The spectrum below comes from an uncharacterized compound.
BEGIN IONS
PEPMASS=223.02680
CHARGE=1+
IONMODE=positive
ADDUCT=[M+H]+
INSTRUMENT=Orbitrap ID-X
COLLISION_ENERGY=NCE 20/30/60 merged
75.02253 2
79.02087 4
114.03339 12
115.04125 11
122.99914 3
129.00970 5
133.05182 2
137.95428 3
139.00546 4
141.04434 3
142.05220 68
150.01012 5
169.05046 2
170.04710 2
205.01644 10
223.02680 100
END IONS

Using [M+H]+, the arithmetic 223.02680 - 1.0073 gives 222.0195 Da for M.
A 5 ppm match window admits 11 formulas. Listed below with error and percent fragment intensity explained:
C10H7ClN2O2 -0.4 ppm, 94%
C9H7N2O3P +0.4 ppm, 85%
C6H8FN2O4P -4.7 ppm, 35%
With C10H7ClN2O2, the peak at m/z 170.04710 becomes C10H6N2O+; with C9H7N2O3P it stays unassigned.
Highest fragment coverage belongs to C10H7ClN2O2, which deviates by -0.4 ppm and has RDBE 8.
Assign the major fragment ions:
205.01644 C10H6ClN2O+, loss of water (H2O)
142.05220 C9H6N2+, loss of CH2ClO2
Each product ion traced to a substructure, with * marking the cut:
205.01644 *C(=O)c1ccn(-c2cccc(Cl)c2)n1
142.05220 *c1cccc(-n2ccc(*)n2)c1
The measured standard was 1-(3-chlorophenyl)-1H-pyrazole-3-carboxylic acid (C10H7ClN2O2), SMILES O=C(O)c1ccn(-c2cccc(Cl)c2)n1.
